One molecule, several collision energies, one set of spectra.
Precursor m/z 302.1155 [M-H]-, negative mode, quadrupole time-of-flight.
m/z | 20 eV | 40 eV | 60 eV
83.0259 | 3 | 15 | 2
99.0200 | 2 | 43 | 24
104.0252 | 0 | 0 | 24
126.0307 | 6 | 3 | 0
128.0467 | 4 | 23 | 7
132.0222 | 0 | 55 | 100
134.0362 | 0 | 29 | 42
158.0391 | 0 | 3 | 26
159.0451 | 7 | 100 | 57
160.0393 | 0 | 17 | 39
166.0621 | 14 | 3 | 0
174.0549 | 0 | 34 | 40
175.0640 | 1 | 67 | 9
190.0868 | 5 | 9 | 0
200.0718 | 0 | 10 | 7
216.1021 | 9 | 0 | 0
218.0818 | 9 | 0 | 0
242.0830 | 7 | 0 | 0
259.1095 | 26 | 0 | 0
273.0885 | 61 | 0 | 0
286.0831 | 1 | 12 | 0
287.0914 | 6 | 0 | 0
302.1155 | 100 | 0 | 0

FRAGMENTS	286.0831 C14H12N3O4-; 273.0885 C14H13N2O4-; 259.1095 C14H15N2O3-; 175.0640 C10H9NO2-; 174.0549 C10H8NO2-; 159.0451 C10H7O2-; 128.0467 C4H6N3O2-; 104.0252 C5H2N3-
FORMULA	C15H17N3O4
SMILES	N(C(=O)C1CNC(=O)N1)C(C)c1cc2cccc(OC)c2o1
NAME	N-[1-(7-methoxy-1-benzofuran-2-yl)ethyl]-2-oxoimidazolidine-4-carboxamide
